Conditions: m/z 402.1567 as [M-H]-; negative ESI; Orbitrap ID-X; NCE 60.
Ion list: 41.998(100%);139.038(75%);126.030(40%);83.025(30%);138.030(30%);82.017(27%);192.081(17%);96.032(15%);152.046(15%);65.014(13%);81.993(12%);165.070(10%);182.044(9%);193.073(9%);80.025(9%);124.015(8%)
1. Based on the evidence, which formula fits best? C22H21N5O3
2. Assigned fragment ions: 192.081 C14H10N-, 152.046 C6H6N3O2-, 139.038 C5H5N3O2-, 138.030 C5H4N3O2-, 126.030 C4H4N3O2-, 83.025 C3H3N2O-, 65.014 C3HN2-, 41.998 CNO-
3. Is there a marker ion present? 41.998 = cyanate
4. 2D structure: Nc1c(C(=O)N2CCN(C3c4ccccc4-c4ccccc43)CC2)[nH]c(=O)[nH]c1=O
